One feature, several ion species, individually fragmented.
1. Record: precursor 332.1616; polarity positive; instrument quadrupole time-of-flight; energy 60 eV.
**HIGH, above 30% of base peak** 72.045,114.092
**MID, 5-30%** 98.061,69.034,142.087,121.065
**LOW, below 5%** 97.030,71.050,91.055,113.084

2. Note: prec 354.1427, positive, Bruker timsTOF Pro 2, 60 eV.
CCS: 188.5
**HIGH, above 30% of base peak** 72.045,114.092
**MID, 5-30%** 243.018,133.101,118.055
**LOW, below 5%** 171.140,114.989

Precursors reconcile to 331.1543 from 332.1616 as [M+H]+, 331.1535 from 354.1427 as [M+Na]+.
formula: C17H21N3O4
fragments: from the [M+H]+ precursor, 142.087 C7H12NO2+; 114.092 C6H12NO+; 98.061 C5H8NO+; 72.045 C3H6NO+; 69.034 C4H5O+
smiles: C1(C(=O)N(C)C)CCC(c2nc(-c3cc(C)cc(OC)c3)no2)O1
